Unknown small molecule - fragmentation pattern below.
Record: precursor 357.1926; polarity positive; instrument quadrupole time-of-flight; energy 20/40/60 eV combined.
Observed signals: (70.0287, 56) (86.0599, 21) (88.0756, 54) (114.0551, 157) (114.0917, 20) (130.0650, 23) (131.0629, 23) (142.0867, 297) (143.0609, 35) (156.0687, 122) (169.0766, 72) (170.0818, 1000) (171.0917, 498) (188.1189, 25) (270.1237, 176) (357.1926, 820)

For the [M+H]+ case the neutral comes to 357.1926 - 1.0073 = 356.1853 Da.
Within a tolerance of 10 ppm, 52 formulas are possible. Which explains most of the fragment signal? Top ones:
C12H24N10OS -0.6 ppm, 96%
C19H24N4O3 +1.4 ppm, 99%
C13H25N8O2P +4.3 ppm, 97%
C12H21FN10O2 +5.7 ppm, 97%
Equal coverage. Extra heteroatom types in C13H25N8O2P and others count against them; C19H24N4O3 stands (+1.4 ppm, RDBE 10).
Interpretation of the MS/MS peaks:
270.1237 C15H16N3O2+, loss of morpholine (C4H9NO)
171.0917 C11H11N2+, loss of C8H14N2O3
170.0818 C8H12NO3+, loss of C11H13N3
169.0766 C11H9N2+, loss of C8H16N2O3
156.0687 C10H8N2+, loss of C9H17N2O3
142.0867 C7H12NO2+, loss of C12H13N3O
114.0551 C5H8NO2+, loss of C14H17N3O
88.0756 C4H10NO+, loss of C15H15N3O2
70.0287 C3H4NO+, loss of C16H21N3O2
Observed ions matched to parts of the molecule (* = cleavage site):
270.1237 *C(=O)CCC(=O)NCc1nc2ccccc2n1C1CC1
171.0917 *Cc1nc2ccccc2n1C1CC1
170.0818 *C(=O)CCC(=O)N1CCOCC1
169.0766 *Cc1nc2ccccc2n1C1CC1
Confirmed: O=C(CCC(=O)N1CCOCC1)NCc1nc2ccccc2n1C1CC1 (C19H24N4O3).
